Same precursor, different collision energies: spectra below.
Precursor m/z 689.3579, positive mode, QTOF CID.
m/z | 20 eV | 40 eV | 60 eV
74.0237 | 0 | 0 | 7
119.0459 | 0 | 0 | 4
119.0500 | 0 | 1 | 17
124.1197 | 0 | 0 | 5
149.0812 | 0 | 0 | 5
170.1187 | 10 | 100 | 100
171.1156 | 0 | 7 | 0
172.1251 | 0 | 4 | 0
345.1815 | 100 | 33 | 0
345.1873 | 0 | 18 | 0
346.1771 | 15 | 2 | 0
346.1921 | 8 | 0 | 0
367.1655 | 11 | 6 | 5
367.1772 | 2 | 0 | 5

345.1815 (C19H25N2O4+) is most intense at low collision energy but is overtaken by 170.1187 (C9H16NO2+) at high collision energy.
- Adduct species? [2M+H]+
- Which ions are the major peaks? 345.1815 C19H25N2O4+, 170.1187 C9H16NO2+, 119.0500 C8H7O+
- Deduce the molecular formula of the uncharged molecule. C19H24N2O4
- Proposed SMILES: c1(C(=O)NCC(=O)N2C(C(=O)O)CC3CCCCC32)ccccc1C
- Chemical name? 1-{2-[(2-methylphenyl)formamido]acetyl}-octahydro-1H-indole-2-carboxylic acid
